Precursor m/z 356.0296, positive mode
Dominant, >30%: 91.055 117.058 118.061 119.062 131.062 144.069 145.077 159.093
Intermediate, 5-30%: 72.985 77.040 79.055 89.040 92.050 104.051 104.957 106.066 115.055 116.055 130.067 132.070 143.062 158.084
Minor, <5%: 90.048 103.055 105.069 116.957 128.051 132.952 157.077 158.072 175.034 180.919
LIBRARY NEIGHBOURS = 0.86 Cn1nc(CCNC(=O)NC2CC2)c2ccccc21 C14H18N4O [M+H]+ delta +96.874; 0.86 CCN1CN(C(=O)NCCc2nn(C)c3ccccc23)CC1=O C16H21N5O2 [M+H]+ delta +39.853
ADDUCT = [M+H]+
FORMULA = C14H14ClN3O2S2
PRECURSOR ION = C14H15ClN3O2S2+
SMILES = Cn1nc(CCNS(=O)(=O)c2ccc(Cl)s2)c2ccccc21
INSTRUMENT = Bruker timsTOF Pro 2
COLLISION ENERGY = 60 eV
CCS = 176.4
